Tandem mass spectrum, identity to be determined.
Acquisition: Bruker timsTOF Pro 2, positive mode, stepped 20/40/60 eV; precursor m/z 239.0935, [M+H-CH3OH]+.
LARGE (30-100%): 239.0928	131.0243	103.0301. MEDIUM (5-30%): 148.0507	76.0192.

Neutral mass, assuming [M+H-CH3OH]+: 239.0935 + 31.0189 = 270.1124 Da.
Formula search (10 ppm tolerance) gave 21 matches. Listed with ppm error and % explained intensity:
C11H15FN4O3 -1.4 ppm, 100%
C6H16ClFN8O +1.8 ppm, 96%
C14H14N4O2 +2.8 ppm, 100%
C12H19N2O3P -3.3 ppm, 95%
C11H18N4O2S -9.7 ppm, 100%
Equal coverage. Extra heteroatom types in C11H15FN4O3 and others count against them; C14H14N4O2 stands (+2.8 ppm, RDBE 10).
Explaining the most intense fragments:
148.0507 C7H6N3O+, loss of C6H5N
131.0243 C7H3N2O+, loss of C6H8N2
103.0301 C6H3N2+, loss of C7H8N2O
76.0192 C5H2N+, loss of C8H9N3O
Conclusion: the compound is COC1(c2noc(-c3ccc(C#N)nc3)n2)CCCC1, formula C14H14N4O2.
